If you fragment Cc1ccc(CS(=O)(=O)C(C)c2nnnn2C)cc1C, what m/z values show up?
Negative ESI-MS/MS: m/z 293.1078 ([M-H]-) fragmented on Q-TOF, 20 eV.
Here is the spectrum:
174.022 999 C4H6N4O2S-
293.108 246 C13H17N4O2S-
111.002 109
182.041 78
156.012 29
126.001 21
69.009 20
CCS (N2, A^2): 162.2
